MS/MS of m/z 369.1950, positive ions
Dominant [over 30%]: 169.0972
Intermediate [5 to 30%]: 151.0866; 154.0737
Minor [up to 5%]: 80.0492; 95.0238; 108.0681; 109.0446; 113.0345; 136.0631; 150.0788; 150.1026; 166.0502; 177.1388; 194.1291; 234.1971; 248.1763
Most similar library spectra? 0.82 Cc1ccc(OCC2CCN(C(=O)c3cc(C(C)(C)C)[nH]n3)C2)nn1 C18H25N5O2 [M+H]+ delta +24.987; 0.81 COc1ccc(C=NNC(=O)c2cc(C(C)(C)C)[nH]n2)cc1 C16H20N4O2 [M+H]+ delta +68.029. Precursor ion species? [M+H]+. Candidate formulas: C20H24F4N2 (+0.4 ppm), C17H28N4O3S (-1.3 ppm), C14H26F2N4O5 (+1.6 ppm), C17H34ClO4P (-1.6 ppm), C14H29FN4O4S (-4.4 ppm); 25 CHNOPSFCl formulas within 5 ppm. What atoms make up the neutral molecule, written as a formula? C17H28N4O3S. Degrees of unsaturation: 6. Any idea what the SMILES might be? CN=S1(=O)CCC2(CC1)CN(C(=O)c1nc[nH]c1C(C)(C)C)CCO2. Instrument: Orbitrap ID-X. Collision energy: NCE 60%.
